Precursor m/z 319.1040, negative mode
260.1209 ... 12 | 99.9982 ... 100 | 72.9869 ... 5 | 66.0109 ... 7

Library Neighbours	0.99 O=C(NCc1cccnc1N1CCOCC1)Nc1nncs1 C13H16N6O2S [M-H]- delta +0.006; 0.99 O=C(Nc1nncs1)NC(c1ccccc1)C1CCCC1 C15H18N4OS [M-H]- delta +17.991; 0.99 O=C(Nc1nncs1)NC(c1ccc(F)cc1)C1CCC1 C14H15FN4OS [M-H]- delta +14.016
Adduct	[M-H]-
Neutral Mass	320.1107
Formula	C15H17FN4OS
Smiles	Fc1ccc(C2(CNC(=O)Nc3nncs3)CCCC2)cc1
Instrument	Bruker timsTOF Pro 2
Collision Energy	40 eV
Ccs	177.6
